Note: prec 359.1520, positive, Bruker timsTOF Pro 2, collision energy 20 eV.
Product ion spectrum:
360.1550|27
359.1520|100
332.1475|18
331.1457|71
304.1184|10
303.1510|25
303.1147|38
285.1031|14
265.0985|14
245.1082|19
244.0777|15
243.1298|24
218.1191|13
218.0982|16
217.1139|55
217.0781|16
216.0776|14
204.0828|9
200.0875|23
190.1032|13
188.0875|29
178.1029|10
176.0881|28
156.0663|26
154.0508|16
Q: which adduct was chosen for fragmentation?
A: [M+H]+
Q: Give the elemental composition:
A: C18H19FN4O3
Q: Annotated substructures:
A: amide; alcohol; benzene ring; aryl fluoride
Q: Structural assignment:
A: O=C(c1cn(C2COCC2O)nn1)N1CC2(CCC2)c2c(F)cccc21
